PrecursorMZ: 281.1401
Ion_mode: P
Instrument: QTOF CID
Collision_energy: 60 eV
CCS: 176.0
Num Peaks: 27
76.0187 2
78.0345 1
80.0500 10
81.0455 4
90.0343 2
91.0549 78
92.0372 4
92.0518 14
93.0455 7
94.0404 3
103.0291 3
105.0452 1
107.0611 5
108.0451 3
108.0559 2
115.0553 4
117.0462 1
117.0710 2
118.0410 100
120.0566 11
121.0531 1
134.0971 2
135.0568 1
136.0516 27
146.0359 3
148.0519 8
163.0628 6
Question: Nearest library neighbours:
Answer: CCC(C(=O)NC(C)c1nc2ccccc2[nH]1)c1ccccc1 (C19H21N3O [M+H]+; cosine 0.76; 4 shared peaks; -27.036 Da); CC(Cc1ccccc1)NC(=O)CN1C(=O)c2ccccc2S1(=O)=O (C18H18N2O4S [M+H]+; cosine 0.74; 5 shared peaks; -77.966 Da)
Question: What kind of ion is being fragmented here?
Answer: [M+H]+
Question: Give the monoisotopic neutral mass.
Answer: 280.1324
Question: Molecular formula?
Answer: C16H16N4O
Question: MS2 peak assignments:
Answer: 163.0628 C7H7N4O+; 148.0519 C7H6N3O+; 146.0359 C7H4N3O+; 120.0566 C6H6N3+; 118.0410 C6H4N3+; 115.0553 C9H7+; 91.0549 C7H7+
Question: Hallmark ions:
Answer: 91.0549 = benzyl/tropylium
Question: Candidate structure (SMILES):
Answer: CCC(NC(=O)c1cnc2[nH]ncc2c1)c1ccccc1
